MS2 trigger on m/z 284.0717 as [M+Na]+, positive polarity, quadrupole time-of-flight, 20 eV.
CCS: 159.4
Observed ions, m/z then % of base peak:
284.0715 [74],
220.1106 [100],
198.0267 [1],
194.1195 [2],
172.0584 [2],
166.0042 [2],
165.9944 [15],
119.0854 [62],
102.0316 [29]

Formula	C14H15NO2S
Smiles	Cc1ccc(CS(=O)(=O)c2ccccn2)cc1C
